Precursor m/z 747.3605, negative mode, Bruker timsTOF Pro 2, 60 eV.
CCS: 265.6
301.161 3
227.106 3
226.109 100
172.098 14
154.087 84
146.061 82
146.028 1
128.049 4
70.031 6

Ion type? [2M-H]-. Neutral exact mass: 374.1842. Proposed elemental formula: C20H26N2O5. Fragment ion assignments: 226.109 C11H16NO4-, 172.098 C8H14NO3-, 154.087 C8H12NO2-, 146.061 C9H8NO-, 128.049 C9H6N-, 70.031 C3H4NO-. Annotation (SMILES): O=C(O)CCN(CC1CCCO1)C(=O)CCN1C(=O)CCc2ccccc21. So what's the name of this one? 3-[3-(2-oxo-1,2,3,4-tetrahydroquinolin-1-yl)-N-[(oxolan-2-yl)methyl]propanamido]propanoic acid.
